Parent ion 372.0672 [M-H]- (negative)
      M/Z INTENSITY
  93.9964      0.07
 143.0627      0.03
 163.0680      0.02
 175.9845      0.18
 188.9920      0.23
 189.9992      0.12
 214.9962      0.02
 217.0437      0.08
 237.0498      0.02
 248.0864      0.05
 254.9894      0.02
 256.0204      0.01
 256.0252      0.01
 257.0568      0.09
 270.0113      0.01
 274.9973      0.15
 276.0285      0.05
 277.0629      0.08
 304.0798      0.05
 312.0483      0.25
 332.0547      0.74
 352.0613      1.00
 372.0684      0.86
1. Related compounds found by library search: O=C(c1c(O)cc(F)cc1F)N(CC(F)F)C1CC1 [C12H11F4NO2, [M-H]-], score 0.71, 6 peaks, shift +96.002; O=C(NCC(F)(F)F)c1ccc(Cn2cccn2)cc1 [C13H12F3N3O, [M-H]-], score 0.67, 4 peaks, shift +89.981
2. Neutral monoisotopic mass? 373.0742
3. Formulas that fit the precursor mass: C12H18F3N3O3S2 (+0.8 ppm), C9H18Cl2FN9S (-5.9 ppm), C10H16FN3O11 (-6.5 ppm), C16H18F2NO3PS (+8.5 ppm), C21H7N7O (+8.8 ppm); 143 CHNOPSFCl formulas within 10 ppm
4. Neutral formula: C12H18F3N3O3S2
5. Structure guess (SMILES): CNS(=O)(=O)c1ccc(CNC(=O)C(C)N(C)CC(F)(F)F)s1
6. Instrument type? Bruker timsTOF Pro 2
7. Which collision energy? 20 eV
8. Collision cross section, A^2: 178.8
